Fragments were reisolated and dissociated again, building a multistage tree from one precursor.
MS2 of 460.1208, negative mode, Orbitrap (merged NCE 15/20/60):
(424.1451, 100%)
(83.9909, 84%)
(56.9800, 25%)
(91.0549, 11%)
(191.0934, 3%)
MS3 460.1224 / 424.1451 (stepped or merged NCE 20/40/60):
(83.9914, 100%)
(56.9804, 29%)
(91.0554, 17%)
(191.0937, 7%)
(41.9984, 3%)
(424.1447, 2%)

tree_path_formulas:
C21H23ClN5O3S-, minus ClH gives C21H22N5O3S-
Q: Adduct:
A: [M+Cl]-
Q: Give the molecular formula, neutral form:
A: C21H23N5O3S
Q: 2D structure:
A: O=C(c1cncs1)N1CCC(Cc2cn(CCc3ccccc3)nn2)(C(=O)O)CC1
Q: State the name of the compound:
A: 4-{[1-(2-phenylethyl)-1H-1,2,3-triazol-4-yl]methyl}-1-(1,3-thiazole-5-carbonyl)piperidine-4-carboxylic acid
